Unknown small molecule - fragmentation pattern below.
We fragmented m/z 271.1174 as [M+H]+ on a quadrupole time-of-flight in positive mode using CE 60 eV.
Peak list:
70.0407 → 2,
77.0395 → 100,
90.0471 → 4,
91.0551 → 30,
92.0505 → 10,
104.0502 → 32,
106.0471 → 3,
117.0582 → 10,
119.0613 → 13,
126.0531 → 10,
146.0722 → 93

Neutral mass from [M+H]+: 271.1174 - 1.0073 = 270.1101 Da.
Candidates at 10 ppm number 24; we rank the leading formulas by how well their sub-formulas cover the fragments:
C12H13F3N4 +3.3 ppm, 100%
C9H15ClN8 -2.6 ppm, 99%
C10H10N10 +4.2 ppm, 99%
The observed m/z 106.0471 matches C4H6F2N+, which is contained in C12H13F3N4 and absent from C10H10N10.
With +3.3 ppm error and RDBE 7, C12H13F3N4 fits the fragments better than the alternatives.
So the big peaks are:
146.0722 C8H8N3+, loss of C4H6F3N
126.0531 C4H7F3N+, loss of C8H7N3
77.0395 C6H5+, loss of C6H9F3N4; phenyl
Output: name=[(4-phenyl-4H-1,2,4-triazol-3-yl)methyl](3,3,3-trifluoropropyl)amine; formula=C12H13F3N4; smiles=FC(F)(F)CCNCc1nncn1-c1ccccc1
